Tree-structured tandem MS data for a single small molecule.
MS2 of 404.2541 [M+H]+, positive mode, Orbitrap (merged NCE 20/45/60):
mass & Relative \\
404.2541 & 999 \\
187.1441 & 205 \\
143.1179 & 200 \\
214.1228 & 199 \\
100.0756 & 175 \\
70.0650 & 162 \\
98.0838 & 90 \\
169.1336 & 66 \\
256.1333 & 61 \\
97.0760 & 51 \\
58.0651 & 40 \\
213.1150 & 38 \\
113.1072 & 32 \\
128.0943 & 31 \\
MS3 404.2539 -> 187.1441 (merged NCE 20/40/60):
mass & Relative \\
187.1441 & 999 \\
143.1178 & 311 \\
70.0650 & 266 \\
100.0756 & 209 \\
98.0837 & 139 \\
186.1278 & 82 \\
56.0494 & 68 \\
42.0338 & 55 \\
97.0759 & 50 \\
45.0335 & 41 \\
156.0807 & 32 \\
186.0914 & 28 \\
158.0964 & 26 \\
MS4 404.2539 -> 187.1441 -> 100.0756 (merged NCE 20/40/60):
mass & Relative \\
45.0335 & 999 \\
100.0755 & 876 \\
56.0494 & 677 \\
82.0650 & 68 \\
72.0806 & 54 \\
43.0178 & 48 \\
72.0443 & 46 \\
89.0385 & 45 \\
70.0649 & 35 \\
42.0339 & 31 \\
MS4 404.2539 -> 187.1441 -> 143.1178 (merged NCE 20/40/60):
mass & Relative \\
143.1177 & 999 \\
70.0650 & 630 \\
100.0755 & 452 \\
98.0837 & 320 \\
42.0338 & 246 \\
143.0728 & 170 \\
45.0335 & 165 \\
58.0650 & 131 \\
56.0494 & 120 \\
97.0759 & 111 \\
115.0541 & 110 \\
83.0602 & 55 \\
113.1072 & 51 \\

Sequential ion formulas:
C22H34N3O4+ -(C13H15NO2)-> C9H19N2O2+ -(C4H9NO)-> C5H10NO+
C22H34N3O4+ -(C13H15NO2)-> C9H19N2O2+ -(C2H4O)-> C7H15N2O+
- Molecular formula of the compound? C22H33N3O4
- Annotation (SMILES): CCn1c(C)c(C(C)=O)c2cc(OCC(O)CN3CCN(CCO)CC3)ccc21
